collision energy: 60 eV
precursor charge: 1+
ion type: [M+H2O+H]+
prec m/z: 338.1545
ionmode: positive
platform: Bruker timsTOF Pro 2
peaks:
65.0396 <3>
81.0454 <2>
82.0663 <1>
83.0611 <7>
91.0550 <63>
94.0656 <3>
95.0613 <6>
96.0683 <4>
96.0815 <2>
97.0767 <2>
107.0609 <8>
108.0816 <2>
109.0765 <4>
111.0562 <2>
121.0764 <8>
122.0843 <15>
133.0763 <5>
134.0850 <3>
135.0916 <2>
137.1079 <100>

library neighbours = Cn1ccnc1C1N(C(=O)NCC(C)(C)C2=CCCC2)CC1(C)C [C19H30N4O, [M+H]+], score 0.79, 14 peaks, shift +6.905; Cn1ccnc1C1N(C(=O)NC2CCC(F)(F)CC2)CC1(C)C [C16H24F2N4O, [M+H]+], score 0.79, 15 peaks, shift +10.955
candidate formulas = C10H23F2N3O4S (-3.4 ppm), C10H20F3N3O5 (+3.6 ppm), C16H21N3O2S (+3.8 ppm); 43 CHNOPSFCl formulas within 10 ppm
formula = C16H21N3O2S
fragments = 137.1079 C8H13N2+, 133.0763 C8H9N2+, 122.0843 C7H10N2+, 121.0764 C7H9N2+, 107.0609 C6H7N2+, 95.0613 C5H7N2+, 91.0550 C7H7+, 83.0611 C4H7N2+
rdbe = 8
smiles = Cc1cccc(S(=O)(=O)N2CC(C)(C)C2c2nccn2C)c1
